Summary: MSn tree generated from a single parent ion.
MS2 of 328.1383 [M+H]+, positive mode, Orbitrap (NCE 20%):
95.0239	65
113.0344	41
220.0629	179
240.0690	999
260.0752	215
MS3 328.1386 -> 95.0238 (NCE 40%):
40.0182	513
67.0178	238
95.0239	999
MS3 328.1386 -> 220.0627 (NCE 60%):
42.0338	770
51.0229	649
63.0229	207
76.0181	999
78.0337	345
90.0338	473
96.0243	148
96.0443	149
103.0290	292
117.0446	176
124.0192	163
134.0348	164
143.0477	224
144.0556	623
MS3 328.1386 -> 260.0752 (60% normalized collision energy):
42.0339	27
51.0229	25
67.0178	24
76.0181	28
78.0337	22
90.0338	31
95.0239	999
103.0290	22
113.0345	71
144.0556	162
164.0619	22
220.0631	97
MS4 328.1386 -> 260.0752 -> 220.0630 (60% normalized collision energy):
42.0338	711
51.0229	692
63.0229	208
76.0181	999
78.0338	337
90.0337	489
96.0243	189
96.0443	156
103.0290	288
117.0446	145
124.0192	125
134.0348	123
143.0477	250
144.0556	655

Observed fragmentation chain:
C14H17F3N5O+ -(C10H14F3N3)-> C4H3N2O+
C14H17F3N5O+ -(C5H10F2)-> C9H7FN5O+
C14H17F3N5O+ -(C5H8)-> C9H9F3N5O+ -(F2H2)-> C9H7FN5O+
Formula: C14H16F3N5O
Smiles: c1cc(C(=O)Nc2cn(C)nc2C(F)(F)F)n(C2CCCC2)n1
